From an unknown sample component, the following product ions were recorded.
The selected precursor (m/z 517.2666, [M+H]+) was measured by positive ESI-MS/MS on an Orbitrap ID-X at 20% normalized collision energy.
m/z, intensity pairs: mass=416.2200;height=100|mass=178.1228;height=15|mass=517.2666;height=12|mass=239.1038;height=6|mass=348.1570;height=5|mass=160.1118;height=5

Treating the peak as [M+H]+ leaves a neutral of 517.2666 - 1.0073 = 516.2593 Da.
122 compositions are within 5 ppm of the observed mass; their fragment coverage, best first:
C23H37FN4O8 -0.4 ppm, 100%
C27H32N8O3 -0.8 ppm, 100%
C29H35F3N2O3 -1.3 ppm, 100%
C24H41N2O8P -1.4 ppm, 100%
C25H41ClN2O7 -1.8 ppm, 100%
Fragment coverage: C29H35F3N2O3 equals C27H32N8O3. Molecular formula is C29H35F3N2O3 (-1.3 ppm, RDBE 12).
Product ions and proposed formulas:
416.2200 C25H29F3NO+, loss of C4H7NO2
348.1570 C20H21F3NO+, loss of C9H15NO2
239.1038 C14H14F3+, loss of C15H22N2O3
178.1228 C11H16NO+, loss of C18H20F3NO2
160.1118 C11H14N+, loss of C18H22F3NO3
Portions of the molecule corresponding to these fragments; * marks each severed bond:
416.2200 *Cc1ccc(C(C)=NOCc2ccc(C3CCCCC3)c(C(F)(F)F)c2)cc1CC
239.1038 *Cc1ccc(C2CCCCC2)c(C(F)(F)F)c1
160.1118 *Cc1ccc(C(C)=N*)cc1CC
Class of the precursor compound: Benzene and substituted derivatives / Trifluoromethylbenzenes
On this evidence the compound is Siponimod (C29H35F3N2O3), SMILES CCc1cc(C(C)=NOCc2ccc(C3CCCCC3)c(C(F)(F)F)c2)ccc1CN1CC(C(=O)O)C1.
